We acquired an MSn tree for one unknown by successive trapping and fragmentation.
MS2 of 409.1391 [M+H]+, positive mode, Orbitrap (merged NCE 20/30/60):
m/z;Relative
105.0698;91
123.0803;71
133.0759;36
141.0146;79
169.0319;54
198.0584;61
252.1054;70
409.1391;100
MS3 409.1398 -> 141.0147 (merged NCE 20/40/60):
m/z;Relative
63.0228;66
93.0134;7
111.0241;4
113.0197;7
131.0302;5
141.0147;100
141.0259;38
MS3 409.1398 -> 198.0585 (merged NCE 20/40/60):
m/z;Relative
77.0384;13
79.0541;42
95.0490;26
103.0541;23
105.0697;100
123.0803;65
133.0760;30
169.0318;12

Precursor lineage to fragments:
C20H23F2N2O3S+ -(C13H20N2O2S)-> C7H3F2O+
C20H23F2N2O3S+ -(C11H11F2NO)-> C9H12NO2S+
Provide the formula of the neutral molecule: C20H22F2N2O3S
Give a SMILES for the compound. Cc1ccc(C)c(S(=O)(=O)N2CCCC2CNC(=O)c2c(F)cccc2F)c1
